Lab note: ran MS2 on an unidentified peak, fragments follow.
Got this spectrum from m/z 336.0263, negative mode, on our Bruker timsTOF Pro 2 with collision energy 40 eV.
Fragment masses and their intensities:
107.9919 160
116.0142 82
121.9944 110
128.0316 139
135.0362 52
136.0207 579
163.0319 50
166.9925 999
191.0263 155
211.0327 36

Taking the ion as [M-H]-, the neutral mass is 336.0263 + 1.0073 = 337.0336 Da.
105 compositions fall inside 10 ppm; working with C14H9F2N3O3S (+0.9 ppm; RDBE 11).
Candidate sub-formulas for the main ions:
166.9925 C6H3N2O2S-, loss of C8H5F2NO
136.0207 C7H3FNO-, loss of C7H5FN2O2S
128.0316 C6H4F2N-, loss of C8H4N2O3S
121.9944 C5H2N2S-, loss of C9H6F2NO3
116.0142 C7H2NO-, loss of C7H6F2N2O2S
The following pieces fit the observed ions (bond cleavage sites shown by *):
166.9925 *n1c(-c2cccs2)noc1=O
128.0316 *Nc1ccc(F)cc1F
Result: N-(2,4-difluorophenyl)-2-[5-oxo-3-(thiophen-2-yl)-4,5-dihydro-1,2,4-oxadiazol-4-yl]acetamide | C14H9F2N3O3S | Fc1ccc(NC(=O)Cn2c(-c3cccs3)noc2=O)c(F)c1
